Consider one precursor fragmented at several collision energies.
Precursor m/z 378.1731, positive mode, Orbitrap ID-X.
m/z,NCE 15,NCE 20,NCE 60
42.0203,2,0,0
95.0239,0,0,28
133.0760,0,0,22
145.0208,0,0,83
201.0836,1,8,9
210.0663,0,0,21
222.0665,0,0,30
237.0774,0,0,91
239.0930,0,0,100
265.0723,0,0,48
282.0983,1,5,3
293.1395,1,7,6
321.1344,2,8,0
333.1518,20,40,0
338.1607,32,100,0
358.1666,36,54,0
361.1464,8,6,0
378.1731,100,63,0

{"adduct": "[M+H]+", "fragments": "358.1666 C18H21FN5O2+; 338.1607 C18H20N5O2+; 333.1518 C17H19F2N4O+; 265.0723 C14H9N4O2+; 145.0208 C5H3F2N2O+; 133.0760 C8H9N2+", "formula": "C18H21F2N5O2", "smiles": "CC(C)Cn1ncc(C(=O)Nc2ccc3c(c2)CCN3C(N)=O)c1C(F)F"}
